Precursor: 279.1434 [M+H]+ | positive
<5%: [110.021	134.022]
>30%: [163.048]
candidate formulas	C13H21ClF2N2 (0.0 ppm), C12H22O7 (-1.5 ppm), C11H17F3N4O (+2.4 ppm), C11H20F2N4S (-5.6 ppm), C16H22O2S (+7.5 ppm); 14 CHNOPSFCl formulas within 10 ppm
formula	C11H17F3N4O
precursor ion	C11H18F3N4O+
smiles	CCC(N)C(=O)N(C)Cc1cn(C)nc1C(F)(F)F
instrument	Bruker timsTOF Pro 2
collision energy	40 eV
ccs	158.6
